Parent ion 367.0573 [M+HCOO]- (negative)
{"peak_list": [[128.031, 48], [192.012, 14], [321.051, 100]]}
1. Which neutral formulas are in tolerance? C15H12F2N2O2S (+1.1 ppm), C17H16ClFOS (-1.1 ppm), C10H20Cl2O7 (+1.5 ppm), C9H20ClO8P (+2.1 ppm), C20H15ClS (+2.5 ppm); 46 CHNOPSFCl formulas within 5 ppm
2. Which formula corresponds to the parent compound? C15H12F2N2O2S
3. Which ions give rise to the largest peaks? 321.051 C15H11F2N2O2S-; 128.031 C6H4F2N-
4. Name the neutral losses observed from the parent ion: CH2O2 (formic acid from the adduct) to 321.051
5. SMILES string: Fc1cc(F)cc(NC(=S)NCc2ccc3c(c2)OCO3)c1
6. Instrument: Orbitrap ID-X
7. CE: stepped or merged NCE 15/20/60
